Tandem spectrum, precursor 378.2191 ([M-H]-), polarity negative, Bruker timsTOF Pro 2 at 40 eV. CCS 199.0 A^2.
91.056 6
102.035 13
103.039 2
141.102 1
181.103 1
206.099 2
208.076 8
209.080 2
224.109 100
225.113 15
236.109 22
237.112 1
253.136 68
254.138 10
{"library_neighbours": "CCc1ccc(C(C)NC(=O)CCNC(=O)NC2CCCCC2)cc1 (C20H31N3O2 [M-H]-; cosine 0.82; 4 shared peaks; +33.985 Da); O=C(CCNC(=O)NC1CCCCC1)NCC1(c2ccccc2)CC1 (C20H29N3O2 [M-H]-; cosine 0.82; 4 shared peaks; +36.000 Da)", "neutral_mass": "379.2260", "candidate_formulas": "C23H29N3O2 (+1.1 ppm), C18H30ClN7 (+3.3 ppm), C16H26FN9O (+5.1 ppm), C15H34ClN7S (-5.6 ppm); 35 CHNOPSFCl formulas within 10 ppm", "formula": "C23H29N3O2", "fragments": "253.136 C16H17N2O-, 236.109 C16H14NO-, 224.109 C15H14NO-", "smiles": "C1CCCC(NC(=O)NCCC(=O)NC(c2ccccc2)c2ccccc2)C1"}
